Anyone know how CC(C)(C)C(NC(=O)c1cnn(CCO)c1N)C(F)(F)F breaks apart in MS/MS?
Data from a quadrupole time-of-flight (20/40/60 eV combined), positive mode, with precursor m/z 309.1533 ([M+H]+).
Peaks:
+ (≤ 5 %) at m/z 84.0557 [C3H6N3+],109.0511 [C4H5N4+],128.0819 [C5H10N3O+],265.1275 [C10H16F3N4O+].
++ (5–30 %) at m/z 136.0510 [C6H6N3O+].
+++ (> 30 %) at m/z 110.0353 [C4H4N3O+],154.0617 [C6H8N3O2+],309.1543 [C12H20F3N4O2+].
